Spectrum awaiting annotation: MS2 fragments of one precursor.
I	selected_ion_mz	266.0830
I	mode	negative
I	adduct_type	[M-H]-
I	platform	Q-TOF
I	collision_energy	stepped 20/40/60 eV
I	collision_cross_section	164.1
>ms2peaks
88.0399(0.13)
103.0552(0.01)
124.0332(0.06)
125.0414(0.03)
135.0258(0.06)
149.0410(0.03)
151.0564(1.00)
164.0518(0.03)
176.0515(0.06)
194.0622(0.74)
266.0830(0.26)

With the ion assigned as [M-H]-, the free molecule has mass 266.0830 + 1.0073 = 267.0903.
Within 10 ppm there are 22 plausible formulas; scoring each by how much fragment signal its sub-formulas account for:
C13H14FNO4 -1.5 ppm, 100%
C16H13NO3 +2.7 ppm, 100%
C10H14N5O2P +6.6 ppm, 100%
C9H10FN7O2 +8.5 ppm, 100%
While C13H14FNO4 and C16H13NO3 explain an equal share of the peaks, the assignment goes to C13H14FNO4 (-1.5 ppm, RDBE 7).
Given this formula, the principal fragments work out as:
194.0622 C10H9FNO2-, loss of C3H4O2
176.0515 C10H7FNO-, loss of C3H6O3
151.0564 C9H8FO-, loss of C4H5NO3
149.0410 C9H6FO-, loss of C4H7NO3
135.0258 C8H4FO-, loss of C5H9NO3
124.0332 C7H5FO-, loss of C6H8NO3
88.0399 C3H6NO2-, loss of C10H7FO2
Substructure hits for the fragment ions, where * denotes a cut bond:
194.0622 *NC(=O)C1COc2ccc(F)cc2C1
151.0564 *C1COc2ccc(F)cc2C1
149.0410 *C1COc2ccc(F)cc2C1
135.0258 *COc1ccc(F)cc1C*
This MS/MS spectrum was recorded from O=C(O)CCNC(=O)C1COc2ccc(F)cc2C1, which has the formula C13H14FNO4.
